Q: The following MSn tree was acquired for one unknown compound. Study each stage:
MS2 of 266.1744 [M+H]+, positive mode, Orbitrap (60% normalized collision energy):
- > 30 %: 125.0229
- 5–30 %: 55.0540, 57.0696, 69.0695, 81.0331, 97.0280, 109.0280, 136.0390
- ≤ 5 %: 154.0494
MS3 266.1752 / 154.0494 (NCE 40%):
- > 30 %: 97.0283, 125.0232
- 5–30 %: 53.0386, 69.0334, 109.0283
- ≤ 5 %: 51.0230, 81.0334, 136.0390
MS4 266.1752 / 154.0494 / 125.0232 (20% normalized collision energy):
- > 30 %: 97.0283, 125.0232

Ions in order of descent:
C15H24NO3+, minus C8H16 gives C7H8NO3+, minus CH3N gives C6H5O3+
1. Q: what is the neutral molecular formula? C15H23NO3
2. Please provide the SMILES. CC(C)(C)CC1CCCN1Cc1ccoc1C(=O)O
